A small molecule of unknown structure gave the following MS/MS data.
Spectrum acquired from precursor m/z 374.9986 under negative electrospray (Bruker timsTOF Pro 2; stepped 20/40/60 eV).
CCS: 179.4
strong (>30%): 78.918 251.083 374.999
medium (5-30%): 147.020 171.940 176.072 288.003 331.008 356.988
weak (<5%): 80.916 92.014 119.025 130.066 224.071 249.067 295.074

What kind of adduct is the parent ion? [M-H]-
Which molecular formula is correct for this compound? C16H13BrN2O4
Report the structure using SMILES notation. O=C(O)C1Cc2ccccc2CN1C(=O)c1c[nH]c(=O)c(Br)c1
